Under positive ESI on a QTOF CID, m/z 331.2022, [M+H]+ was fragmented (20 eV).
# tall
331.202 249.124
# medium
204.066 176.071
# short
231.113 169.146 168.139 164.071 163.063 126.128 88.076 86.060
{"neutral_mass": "330.1943", "precursor_ion": "C19H27N2O3+", "fragments": "249.124 C13H17N2O3+; 204.066 C11H10NO3+; 176.071 C10H10NO2+; 164.071 C9H10NO2+", "formula": "C19H26N2O3", "rdbe": "8", "groups": "amide, lactam, benzene ring", "smiles": "N1C(=O)CCc2ccc(OCC(=O)N(CC)C3CCCCC3)cc21", "name": "N-cyclohexyl-N-ethyl-2-[(2-oxo-1,2,3,4-tetrahydroquinolin-7-yl)oxy]acetamide"}
